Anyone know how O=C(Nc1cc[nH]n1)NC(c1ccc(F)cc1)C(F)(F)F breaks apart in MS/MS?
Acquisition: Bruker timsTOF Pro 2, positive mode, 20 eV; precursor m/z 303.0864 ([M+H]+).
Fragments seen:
>30%: 110.0354,177.0330,303.0868
5-30%: 194.0594,260.0808,286.0602
Ion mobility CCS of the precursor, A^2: 166.2
